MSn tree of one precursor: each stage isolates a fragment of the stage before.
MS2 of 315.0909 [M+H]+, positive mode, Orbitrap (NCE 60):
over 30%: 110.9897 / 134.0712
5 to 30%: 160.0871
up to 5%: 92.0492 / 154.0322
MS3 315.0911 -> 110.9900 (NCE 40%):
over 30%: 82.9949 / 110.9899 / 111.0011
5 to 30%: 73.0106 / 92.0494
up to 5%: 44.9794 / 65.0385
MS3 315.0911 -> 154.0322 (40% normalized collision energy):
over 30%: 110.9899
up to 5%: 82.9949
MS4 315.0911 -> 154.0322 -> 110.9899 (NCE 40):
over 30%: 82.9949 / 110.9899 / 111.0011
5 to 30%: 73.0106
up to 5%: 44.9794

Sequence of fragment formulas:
C15H15N4O2S+ -(C10H12N4O)-> C5H3OS+
C15H15N4O2S+ -(C8H7N3O)-> C7H8NOS+ -(C2H5N)-> C5H3OS+
Elemental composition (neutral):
C15H14N4O2S
What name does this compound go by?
N-(1H-1,3-BENZODIAZOL-2-YL)-2-[(THIOPHEN-3-YL)FORMAMIDO]PROPANAMIDE
Translate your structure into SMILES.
CC(NC(=O)c1ccsc1)C(=O)Nc1nc2ccccc2[nH]1
